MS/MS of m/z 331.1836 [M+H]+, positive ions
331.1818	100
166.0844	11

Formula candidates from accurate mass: C18H28ClFO2 (+0.4 ppm), C19H26N2OS (-0.8 ppm), C10H26N4O8 (+3.8 ppm), C12H23FN8S (+3.9 ppm), C16H27FN2O2S (-4.3 ppm); 17 CHNOPSFCl formulas within 5 ppm
What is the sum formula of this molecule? C19H26N2OS
Which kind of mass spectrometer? Orbitrap ID-X
Energy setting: NCE 20%
